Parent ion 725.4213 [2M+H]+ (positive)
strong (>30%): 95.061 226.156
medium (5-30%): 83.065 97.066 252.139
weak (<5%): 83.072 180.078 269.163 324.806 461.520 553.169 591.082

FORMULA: C17H26N6O3
FRAGMENTS: 226.156 C11H20N3O2+; 97.066 C6H9O+; 95.061 C5H7N2+
SMILES: Cc1n[nH]cc1CNC(=O)NC(c1nc(C(C)C)no1)C1CCOCC1
NAME: 3-[(3-methyl-1H-pyrazol-4-yl)methyl]-1-[(oxan-4-yl)[3-(propan-2-yl)-1,2,4-oxadiazol-5-yl]methyl]urea
INSTRUMENT: Bruker timsTOF Pro 2
COLLISION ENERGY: 40 eV
CCS: 267.7
